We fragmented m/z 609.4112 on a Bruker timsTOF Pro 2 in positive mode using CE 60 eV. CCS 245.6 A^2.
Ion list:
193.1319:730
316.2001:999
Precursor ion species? [2M+Na]+. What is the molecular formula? C16H27N3O2. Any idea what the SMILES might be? CN(C)C(=O)CC1CCN(C(=O)NC2C=CCCC2)CC1.
